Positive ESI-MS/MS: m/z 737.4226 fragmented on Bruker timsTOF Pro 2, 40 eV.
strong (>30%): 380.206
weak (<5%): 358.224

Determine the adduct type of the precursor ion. [2M+Na]+. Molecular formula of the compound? C19H27N5O2. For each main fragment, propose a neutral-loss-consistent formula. 380.206 C19H27N5NaO2+.
